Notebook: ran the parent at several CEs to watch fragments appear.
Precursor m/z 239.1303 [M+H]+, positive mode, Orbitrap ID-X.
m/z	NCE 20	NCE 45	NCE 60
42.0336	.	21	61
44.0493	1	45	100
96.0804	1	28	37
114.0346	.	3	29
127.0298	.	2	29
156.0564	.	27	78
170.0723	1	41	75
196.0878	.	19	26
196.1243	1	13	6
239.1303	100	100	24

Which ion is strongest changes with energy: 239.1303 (C11H16FN4O+) at the low end, 44.0493 (C2H6N+) at the high end.
Question: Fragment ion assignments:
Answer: 196.1243 C10H15FN3+; 196.0878 C9H11FN3O+; 170.0723 C7H9FN3O+; 156.0564 C6H7FN3O+; 127.0298 C5H4FN2O+; 96.0804 C6H10N+; 44.0493 C2H6N+; 42.0336 C2H4N+
Question: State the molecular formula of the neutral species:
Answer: C11H15FN4O
Question: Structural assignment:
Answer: Cc1nc(N2CC3CNCC3C2)[nH]c(=O)c1F
